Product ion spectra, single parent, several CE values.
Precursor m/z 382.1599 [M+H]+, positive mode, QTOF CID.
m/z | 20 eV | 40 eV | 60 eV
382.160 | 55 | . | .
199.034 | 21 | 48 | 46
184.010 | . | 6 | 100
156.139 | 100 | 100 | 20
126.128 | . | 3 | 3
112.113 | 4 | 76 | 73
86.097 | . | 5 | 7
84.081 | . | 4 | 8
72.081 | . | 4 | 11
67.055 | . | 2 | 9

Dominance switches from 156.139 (C9H18NO+) to 184.010 (C7H5FN2OS+) across the collision energy range.
Q: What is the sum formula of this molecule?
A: C18H24FN3O3S
Q: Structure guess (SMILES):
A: COc1cc(F)cc2sc(NC(=O)C(NC3CCOCC3)C(C)C)nc12
